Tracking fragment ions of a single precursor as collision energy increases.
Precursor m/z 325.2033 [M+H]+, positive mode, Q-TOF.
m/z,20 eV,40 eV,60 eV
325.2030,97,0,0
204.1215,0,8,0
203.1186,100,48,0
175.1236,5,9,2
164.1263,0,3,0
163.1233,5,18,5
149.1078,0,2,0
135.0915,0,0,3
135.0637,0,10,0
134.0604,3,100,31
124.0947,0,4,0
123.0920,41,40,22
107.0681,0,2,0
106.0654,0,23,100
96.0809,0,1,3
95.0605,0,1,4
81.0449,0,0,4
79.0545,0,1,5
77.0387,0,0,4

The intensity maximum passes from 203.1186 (C12H15N2O+) at low energy to 106.0654 (C7H8N+) at high energy.
Can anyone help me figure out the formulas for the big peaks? 203.1186 C12H15N2O+, 163.1233 C10H15N2+, 134.0604 C8H8NO+, 123.0920 C7H11N2+, 106.0654 C7H8N+. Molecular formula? C19H24N4O. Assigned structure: NC(=O)c1ccc(CN2CCCC2c2nc3c([nH]2)CCCC3)cc1. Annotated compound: 4-{[2-(4,5,6,7-tetrahydro-1H-1,3-benzodiazol-2-yl)pyrrolidin-1-yl]methyl}benzamide.
